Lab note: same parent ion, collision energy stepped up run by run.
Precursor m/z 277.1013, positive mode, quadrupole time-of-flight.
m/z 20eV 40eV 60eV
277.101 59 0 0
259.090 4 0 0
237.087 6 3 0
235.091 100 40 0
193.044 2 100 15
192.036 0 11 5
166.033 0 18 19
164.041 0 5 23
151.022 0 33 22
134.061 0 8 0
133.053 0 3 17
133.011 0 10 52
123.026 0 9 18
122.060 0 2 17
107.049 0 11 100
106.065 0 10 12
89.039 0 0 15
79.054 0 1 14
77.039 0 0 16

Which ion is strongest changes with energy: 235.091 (C12H15N2OS+) at the low end, 107.049 (C7H7O+) at the high end.
- Adduct: [M+H]+
- What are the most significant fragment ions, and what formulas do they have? 235.091 C12H15N2OS+; 193.044 C9H9N2OS+; 192.036 C9H8N2OS+; 164.041 C8H8N2S+; 107.049 C7H7O+; 89.039 C7H5+; 79.054 C6H7+; 77.039 C6H5+
- Anyone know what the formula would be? C14H16N2O2S
- Structure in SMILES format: CCCOc1ccc(-c2csc(NC(C)=O)n2)cc1
